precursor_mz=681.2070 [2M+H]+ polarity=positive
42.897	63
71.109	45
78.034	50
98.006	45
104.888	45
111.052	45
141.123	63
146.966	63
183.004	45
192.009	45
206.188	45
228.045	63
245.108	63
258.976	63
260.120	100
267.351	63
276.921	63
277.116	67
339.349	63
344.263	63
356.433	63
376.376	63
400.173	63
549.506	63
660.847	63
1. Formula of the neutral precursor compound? C14H17FN4O3S
2. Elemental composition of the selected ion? C28H35F2N8O6S2+
3. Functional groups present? amide; sulfonamide; pyridine; piperidine; imidazole
4. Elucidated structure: CC1(F)CCN(C(=O)c2nc(S(N)(=O)=O)c3ccccn23)CC1
5. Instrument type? Bruker timsTOF Pro 2
6. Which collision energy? 60 eV
7. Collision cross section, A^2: 231.6
